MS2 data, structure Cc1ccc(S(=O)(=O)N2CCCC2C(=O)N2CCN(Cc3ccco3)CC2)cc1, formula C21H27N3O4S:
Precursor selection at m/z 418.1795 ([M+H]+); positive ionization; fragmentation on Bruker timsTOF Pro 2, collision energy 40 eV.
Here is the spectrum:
strong (>30%): 81.0336 [C5H5O+] 224.0748 [C11H14NO2S+]
medium (5-30%): 91.0543 [C7H7+] 155.0169 [C7H7O2S+]
weak (<5%): 226.0720
